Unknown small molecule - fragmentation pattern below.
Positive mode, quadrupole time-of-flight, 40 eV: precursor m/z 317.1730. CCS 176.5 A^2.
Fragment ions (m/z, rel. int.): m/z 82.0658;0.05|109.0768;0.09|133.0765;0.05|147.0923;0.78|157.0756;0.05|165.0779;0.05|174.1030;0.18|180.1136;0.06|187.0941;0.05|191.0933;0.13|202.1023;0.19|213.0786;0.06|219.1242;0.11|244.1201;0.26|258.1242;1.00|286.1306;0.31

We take [M+H]+, so the intact neutral weighs 317.1730 - 1.0073 = 316.1657 Da.
Got 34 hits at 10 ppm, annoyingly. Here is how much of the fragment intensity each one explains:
C12H21FN6O3 -0.6 ppm, 79%
C13H25N4O3P -2.2 ppm, 79%
C15H20N6O2 +3.0 ppm, 94%
C10H21ClN10 +5.7 ppm, 84%
C8H25FN8S2 +9.4 ppm, 70%
On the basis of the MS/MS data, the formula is C15H20N6O2 (+3.0 ppm; 9 rings and double bonds).
The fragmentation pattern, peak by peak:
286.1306 C14H16N5O2+, loss of methylamine (CH5N)
244.1201 C12H14N5O+, loss of C3H7NO
191.0933 C9H11N4O+, loss of C6H10N2O
174.1030 C10H12N3+, loss of C5H9N3O2
147.0923 C9H11N2+, loss of C6H10N4O2
For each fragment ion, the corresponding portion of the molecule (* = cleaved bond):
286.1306 *C(=O)c1ccc(N2CCCC(c3noc(CC)n3)C2)nn1
244.1201 *Cc1nc(C2CCCN(c3ccc(*)nn3)C2)no1
Pretty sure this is 6-[3-(5-ethyl-1,2,4-oxadiazol-3-yl)piperidin-1-yl]-N-methylpyridazine-3-carboxamide, C15H20N6O2, SMILES CCc1nc(C2CCCN(c3ccc(C(=O)NC)nn3)C2)no1.
